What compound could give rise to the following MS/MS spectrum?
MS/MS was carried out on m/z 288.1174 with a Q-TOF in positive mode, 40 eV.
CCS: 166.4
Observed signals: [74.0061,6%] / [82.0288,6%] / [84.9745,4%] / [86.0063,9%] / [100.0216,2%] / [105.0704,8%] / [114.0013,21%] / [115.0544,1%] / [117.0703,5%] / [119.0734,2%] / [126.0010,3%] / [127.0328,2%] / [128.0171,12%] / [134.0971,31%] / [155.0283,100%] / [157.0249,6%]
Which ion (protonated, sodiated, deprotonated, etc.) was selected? [M+H]+
Write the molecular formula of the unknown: C15H17N3OS
What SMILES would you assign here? CNc1snc(C)c1C(=O)N1CCc2ccccc2C1
